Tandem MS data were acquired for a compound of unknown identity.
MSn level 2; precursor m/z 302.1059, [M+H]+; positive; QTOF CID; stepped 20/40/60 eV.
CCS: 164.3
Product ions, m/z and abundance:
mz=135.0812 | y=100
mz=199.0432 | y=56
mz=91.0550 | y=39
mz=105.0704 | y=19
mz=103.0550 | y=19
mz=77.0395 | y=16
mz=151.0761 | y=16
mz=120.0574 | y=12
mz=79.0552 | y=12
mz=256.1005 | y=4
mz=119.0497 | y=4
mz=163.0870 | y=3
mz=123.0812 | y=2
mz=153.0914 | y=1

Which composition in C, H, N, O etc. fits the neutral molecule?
C13H19NO5S
Give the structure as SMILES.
COc1cc(C)c(S(=O)(=O)N(C)C(C)C(=O)O)cc1C
